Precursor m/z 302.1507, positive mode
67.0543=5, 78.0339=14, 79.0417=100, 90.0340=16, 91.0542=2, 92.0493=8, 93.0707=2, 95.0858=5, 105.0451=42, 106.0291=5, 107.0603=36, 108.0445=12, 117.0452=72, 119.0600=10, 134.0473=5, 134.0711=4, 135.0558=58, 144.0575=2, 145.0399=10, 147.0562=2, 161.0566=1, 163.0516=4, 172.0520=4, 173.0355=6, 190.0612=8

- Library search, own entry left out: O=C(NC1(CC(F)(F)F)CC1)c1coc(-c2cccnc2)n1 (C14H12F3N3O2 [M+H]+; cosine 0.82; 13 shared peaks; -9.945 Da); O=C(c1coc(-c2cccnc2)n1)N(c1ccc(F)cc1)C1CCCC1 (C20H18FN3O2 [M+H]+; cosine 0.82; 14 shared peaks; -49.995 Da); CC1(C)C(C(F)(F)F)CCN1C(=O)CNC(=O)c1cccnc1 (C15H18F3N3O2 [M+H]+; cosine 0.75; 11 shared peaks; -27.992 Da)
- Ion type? [M+H]+
- Write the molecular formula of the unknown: C16H19N3O3
- Which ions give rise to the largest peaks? 135.0558 C7H7N2O+; 117.0452 C7H5N2+; 107.0603 C6H7N2+; 105.0451 C6H5N2+; 79.0417 C5H5N+
- What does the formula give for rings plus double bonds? 9
- SMILES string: O=C(NC1CCC(CO)CC1)c1coc(-c2cccnc2)n1
- MS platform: Bruker timsTOF Pro 2
- Which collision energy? 60 eV
- CCS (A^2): 189.7
